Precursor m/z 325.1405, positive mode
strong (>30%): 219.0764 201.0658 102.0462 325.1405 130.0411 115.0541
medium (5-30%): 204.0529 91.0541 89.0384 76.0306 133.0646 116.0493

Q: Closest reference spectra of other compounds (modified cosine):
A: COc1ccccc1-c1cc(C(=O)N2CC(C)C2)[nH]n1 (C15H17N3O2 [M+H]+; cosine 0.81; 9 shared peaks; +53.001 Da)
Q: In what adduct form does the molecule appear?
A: [M+H]+
Q: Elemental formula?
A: C16H16N6O2
Q: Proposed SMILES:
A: COc1ccccc1-c1cc(C(=O)N2CC(n3nccn3)C2)[nH]n1
Q: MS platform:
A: Orbitrap ID-X, MSn scans merged into one pseudo-MS2
Q: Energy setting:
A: stepped or merged NCE 20/30/40/60
